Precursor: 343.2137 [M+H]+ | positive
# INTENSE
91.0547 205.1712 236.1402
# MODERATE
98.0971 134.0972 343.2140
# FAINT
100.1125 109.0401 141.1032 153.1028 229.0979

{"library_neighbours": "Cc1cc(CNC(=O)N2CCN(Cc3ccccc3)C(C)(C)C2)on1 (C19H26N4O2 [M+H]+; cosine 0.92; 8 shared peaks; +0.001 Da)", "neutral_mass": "342.2056", "formula": "C19H26N4O2", "precursor_ion": "C19H27N4O2+", "smiles": "Cc1noc(C)c1NC(=O)N1CCN(Cc2ccccc2)C(C)(C)C1", "name": "4-benzyl-N-(3,5-dimethyl-1,2-oxazol-4-yl)-3,3-dimethylpiperazine-1-carboxamide", "instrument": "Bruker timsTOF Pro 2", "collision_energy": "stepped 20/40/60 eV", "ccs": "183.8"}
